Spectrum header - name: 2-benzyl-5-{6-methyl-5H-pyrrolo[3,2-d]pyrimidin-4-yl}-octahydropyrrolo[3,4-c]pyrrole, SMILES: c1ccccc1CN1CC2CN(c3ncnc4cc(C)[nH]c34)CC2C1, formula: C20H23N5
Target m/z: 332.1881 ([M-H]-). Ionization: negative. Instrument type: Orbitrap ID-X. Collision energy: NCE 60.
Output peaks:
(147.0678,35) "C7H7N4-"
(159.0678,13) "C8H7N4-"
(173.0835,19) "C9H9N4-"
(197.0836,100) "C11H9N4-"
(199.0992,84) "C11H11N4-"
(211.0993,18) "C12H11N4-"
(240.1260,61) "C13H14N5-"
(332.1893,41) "C20H22N5-"
